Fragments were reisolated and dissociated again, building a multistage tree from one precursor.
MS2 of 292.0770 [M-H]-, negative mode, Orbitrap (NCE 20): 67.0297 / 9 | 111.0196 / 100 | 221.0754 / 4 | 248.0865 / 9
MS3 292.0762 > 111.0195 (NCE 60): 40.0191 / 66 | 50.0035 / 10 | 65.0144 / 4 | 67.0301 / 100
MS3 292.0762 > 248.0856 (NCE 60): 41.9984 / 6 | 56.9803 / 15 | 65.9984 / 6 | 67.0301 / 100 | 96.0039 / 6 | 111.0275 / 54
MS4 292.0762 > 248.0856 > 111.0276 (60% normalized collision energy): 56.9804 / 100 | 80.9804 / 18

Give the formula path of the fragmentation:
C13H14N3O3S- -(C9H11NOS)-> C4H3N2O2-
C13H14N3O3S- -(CO2)-> C12H14N3OS- -(C6H7N3O)-> C6H7S-
1. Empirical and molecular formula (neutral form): C13H15N3O3S
2. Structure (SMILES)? CCc1ccc(C(=O)NCCn2cnc(C(=O)O)c2)s1
